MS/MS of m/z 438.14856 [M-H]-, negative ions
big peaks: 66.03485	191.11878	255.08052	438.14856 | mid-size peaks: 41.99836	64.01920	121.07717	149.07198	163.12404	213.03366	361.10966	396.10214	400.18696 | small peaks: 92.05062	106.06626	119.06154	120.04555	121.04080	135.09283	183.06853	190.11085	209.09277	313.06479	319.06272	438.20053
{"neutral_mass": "439.1566", "candidate_formulas": "C23H25N3O4S (-1.7 ppm), C12H30N3O12P (-2.0 ppm), C27H17N7 (+2.9 ppm); 102 CHNOPSFCl formulas within 5 ppm", "formula": "C23H25N3O4S", "fragments": "255.08052 C11H15N2O3S-; 191.11878 C11H15N2O-; 163.12404 C10H15N2-; 149.07198 C8H9N2O-; 66.03485 C4H4N-", "diagnostic_ions": "41.99836 = cyanate", "smiles": "CC(C)N1CCCn2cc(S(=O)(=O)Nc3ccc(Oc4ccccc4)cc3)cc2C1=O", "name": "1-OXO-N-(4-PHENOXYPHENYL)-2-(PROPAN-2-YL)-1H,2H,3H,4H,5H-PYRROLO[1,2-A][1,4]DIAZEPINE-8-SULFONAMIDE", "instrument": "Orbitrap ID-X, MSn scans merged into one pseudo-MS2", "collision_energy": "stepped or merged NCE 20/40/60"}
